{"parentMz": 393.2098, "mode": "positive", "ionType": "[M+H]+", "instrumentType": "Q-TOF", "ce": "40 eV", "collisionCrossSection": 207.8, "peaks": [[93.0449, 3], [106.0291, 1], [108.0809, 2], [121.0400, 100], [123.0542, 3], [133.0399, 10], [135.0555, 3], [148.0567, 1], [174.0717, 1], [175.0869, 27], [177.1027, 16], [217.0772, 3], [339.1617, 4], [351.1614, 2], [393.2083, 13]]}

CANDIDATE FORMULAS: C23H25FN4O (+3.3 ppm), C22H29FO5 (+6.7 ppm), C18H34ClN2O3P (+7.6 ppm), C17H30F2N4O2S (-8.2 ppm), C10H30FN8O5P (-9.1 ppm); 75 CHNOPSFCl formulas within 10 ppm
FORMULA: C23H25FN4O
FRAGMENTS: 177.1027 C10H13N2O+, 175.0869 C10H11N2O+, 121.0400 C6H5N2O+
SMILES: O=C(c1ccc(NCC2CC2)nc1)N1CCC(c2c[nH]c3cc(F)ccc23)CC1
